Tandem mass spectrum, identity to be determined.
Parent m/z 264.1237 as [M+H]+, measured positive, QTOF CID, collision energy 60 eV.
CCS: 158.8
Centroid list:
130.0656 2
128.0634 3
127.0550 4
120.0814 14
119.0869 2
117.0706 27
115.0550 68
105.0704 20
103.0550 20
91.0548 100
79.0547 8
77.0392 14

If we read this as [M+H]+, the neutral should be 264.1237 - 1.0073 = 263.1164 Da.
We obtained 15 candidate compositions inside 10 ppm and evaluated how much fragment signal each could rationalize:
C14H17NO4 +2.5 ppm, 100%
C15H13N5 -2.6 ppm, 100%
C14H18ClN3 -9.5 ppm, 100%
C15H13N5 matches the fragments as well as C14H17NO4; still, the formula is C14H17NO4 (+2.5 ppm, RDBE 7).
Consistent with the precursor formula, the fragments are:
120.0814 C8H10N+, loss of C6H8O4
117.0706 C9H9+, loss of C5H9NO4
115.0550 C9H7+, loss of C5H11NO4
105.0704 C8H9+, loss of C6H9NO4
103.0550 C8H7+, loss of C6H11NO4
91.0548 C7H7+, loss of C7H11NO4
77.0392 C6H5+, loss of C8H13NO4; phenyl
Fragment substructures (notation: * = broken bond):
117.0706 *CC(*)(C)c1ccccc1
115.0550 *CC(*)(C)c1ccccc1
105.0704 *C(*)(C)c1ccccc1
103.0550 *C(*)(C)c1ccccc1
Identified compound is 1-(2,3-dihydroxypropyl)-3-methyl-3-phenylpyrrolidine-2,5-dione; C14H17NO4; CC1(c2ccccc2)CC(=O)N(CC(O)CO)C1=O
